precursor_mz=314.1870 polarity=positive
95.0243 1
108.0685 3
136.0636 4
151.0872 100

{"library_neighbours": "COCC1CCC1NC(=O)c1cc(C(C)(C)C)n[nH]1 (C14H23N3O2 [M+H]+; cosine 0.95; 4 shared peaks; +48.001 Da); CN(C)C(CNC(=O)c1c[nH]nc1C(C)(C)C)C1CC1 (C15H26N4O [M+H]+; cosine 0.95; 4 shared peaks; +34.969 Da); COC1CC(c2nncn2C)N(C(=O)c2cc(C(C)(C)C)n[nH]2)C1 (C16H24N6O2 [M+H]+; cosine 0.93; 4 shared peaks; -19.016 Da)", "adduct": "[M+H]+", "formula": "C18H23N3O2", "smiles": "Cc1ccc2c(c1)OC(C)CN2C(=O)c1cc(C(C)(C)C)n[nH]1", "instrument": "Bruker timsTOF Pro 2", "collision_energy": "40 eV", "ccs": "176.1"}
